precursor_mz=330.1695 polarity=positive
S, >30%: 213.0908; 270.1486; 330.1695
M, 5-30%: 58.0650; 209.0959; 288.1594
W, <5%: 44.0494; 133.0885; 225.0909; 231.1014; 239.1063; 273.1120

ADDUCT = [M+H]+
NEUTRAL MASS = 329.1627
FORMULA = C19H23NO4
PRECURSOR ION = C19H24NO4+
CLASS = Alkaloids and derivatives / Amaryllidaceae alkaloids
NP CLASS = Alkaloids > Tyrosine alkaloids
GROUPS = ester; methoxy; tertiary amine; benzene ring
SMILES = COc1ccc2c3c1OC1CC(OC(C)=O)C=CC31CCN(C)C2
NAME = O-Acetylgalanthamine
MAIN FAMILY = Amaryllidaceae
INSTRUMENT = Orbitrap ID-X
COLLISION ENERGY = 20% (normalized)
